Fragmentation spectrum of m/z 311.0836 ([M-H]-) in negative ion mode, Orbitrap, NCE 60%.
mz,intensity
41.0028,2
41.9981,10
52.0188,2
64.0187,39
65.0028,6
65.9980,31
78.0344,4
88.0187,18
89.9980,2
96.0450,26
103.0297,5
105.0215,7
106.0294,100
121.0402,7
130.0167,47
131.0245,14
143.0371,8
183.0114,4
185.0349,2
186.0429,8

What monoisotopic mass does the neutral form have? 312.0922. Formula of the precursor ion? C14H13F2N2O4-. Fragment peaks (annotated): 131.0245 C7H3N2O-, 130.0167 C7H2N2O-, 106.0294 C6H4NO-, 88.0187 C6H2N-, 41.9981 CNO-. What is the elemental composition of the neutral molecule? C14H14F2N2O4. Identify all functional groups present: carboxylic acid; amide; furan. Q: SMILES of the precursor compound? c1oc2cc(C(=O)NC(C)(CC=C)C(F)F)[nH]c2c1C(=O)O.
